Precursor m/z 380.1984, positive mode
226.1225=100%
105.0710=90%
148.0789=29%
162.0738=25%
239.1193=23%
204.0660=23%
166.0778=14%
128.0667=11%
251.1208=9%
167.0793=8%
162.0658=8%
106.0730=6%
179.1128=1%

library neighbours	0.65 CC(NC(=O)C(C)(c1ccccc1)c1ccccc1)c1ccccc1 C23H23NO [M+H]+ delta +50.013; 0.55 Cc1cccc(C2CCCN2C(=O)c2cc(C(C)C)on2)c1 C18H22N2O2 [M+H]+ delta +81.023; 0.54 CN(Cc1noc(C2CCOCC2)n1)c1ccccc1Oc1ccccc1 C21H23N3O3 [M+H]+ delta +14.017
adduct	[M+H]+
candidate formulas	C10H28F2N7O4P (+0.7 ppm), C22H25N3O3 (+4.0 ppm), C11H27F2N5O7 (+8.6 ppm); 58 CHNOPSFCl formulas within 10 ppm
formula	C22H25N3O3
fragments	226.1225 C15H16NO+; 166.0778 C13H10+; 162.0658 C8H8N3O+; 105.0710 C8H9+
smiles	CC(Oc1ccccc1NCc1noc(C2CCOCC2)n1)c1ccccc1
instrument	Bruker timsTOF Pro 2
collision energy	40 eV
ccs	275.0
